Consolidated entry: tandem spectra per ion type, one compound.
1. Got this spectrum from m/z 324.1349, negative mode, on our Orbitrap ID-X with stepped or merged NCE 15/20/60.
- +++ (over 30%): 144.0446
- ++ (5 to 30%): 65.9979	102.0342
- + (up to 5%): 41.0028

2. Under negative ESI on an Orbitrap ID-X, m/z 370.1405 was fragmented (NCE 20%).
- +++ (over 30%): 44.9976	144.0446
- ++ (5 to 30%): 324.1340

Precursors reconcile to 325.1422 from 324.1349 as [M-H]-, 325.1423 from 370.1405 as [M+HCOO]-.
Formula: C18H19N3O3
Fragments: from the [M-H]- precursor, 102.0342 C7H4N-, 65.9979 C3NO-
Smiles: c1(-c2cc(C(=O)NCCC(O)c3cccn3C)no2)ccccc1
